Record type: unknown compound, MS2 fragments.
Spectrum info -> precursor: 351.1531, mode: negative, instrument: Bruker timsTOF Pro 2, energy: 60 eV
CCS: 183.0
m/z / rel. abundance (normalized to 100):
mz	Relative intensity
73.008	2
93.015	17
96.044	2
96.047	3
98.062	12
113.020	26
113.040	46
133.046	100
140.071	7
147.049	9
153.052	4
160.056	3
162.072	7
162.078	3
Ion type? [M-H]-
What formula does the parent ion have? C18H21F2N2O3-
Predicted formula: C18H22F2N2O3
Connectivity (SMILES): CC(=O)N1CCCC(O)(C(=O)NCC2(c3ccc(F)cc3F)CC2)C1
Which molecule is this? 1-acetyl-N-{[1-(2,4-difluorophenyl)cyclopropyl]methyl}-3-hydroxypiperidine-3-carboxamide
